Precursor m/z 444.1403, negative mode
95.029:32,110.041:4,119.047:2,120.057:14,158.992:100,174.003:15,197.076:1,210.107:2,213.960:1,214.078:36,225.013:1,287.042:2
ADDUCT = [M-H]-
NEUTRAL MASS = 445.1472
FORMULA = C22H24FN3O4S
FRAGMENTS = 174.003 C6H5FNO2S-; 158.992 C6H4FO2S-
GROUPS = ester, sulfonamide, benzene ring, pyrazole, aryl fluoride
SMILES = CCOC(=O)C(NS(=O)(=O)c1ccc(F)cc1)c1c(C)nn(Cc2ccccc2)c1C
NAME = ethyl 2-(1-benzyl-3,5-dimethyl-1H-pyrazol-4-yl)-2-(4-fluorobenzenesulfonamido)acetate
INSTRUMENT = Bruker timsTOF Pro 2
COLLISION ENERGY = 60 eV
CCS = 216.1
